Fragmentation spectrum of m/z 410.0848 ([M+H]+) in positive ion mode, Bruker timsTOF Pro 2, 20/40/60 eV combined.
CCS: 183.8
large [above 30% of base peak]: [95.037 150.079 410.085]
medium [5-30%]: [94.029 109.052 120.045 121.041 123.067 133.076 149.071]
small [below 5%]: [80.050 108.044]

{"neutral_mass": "409.0766", "precursor_ion": "C17H20N3O5S2+", "fragments": "150.079 C8H10N2O+; 149.071 C8H9N2O+; 121.041 C6H5N2O+; 109.052 C6H7NO+; 95.037 C5H5NO+", "formula": "C17H19N3O5S2", "rdbe": "10", "groups": "aniline nitrogen, sulfonamide, benzene ring, pyridine", "smiles": "CC1CN(S(=O)(=O)c2cccc(S(=O)(=O)NC3CC3)c2)c2cccnc2O1"}
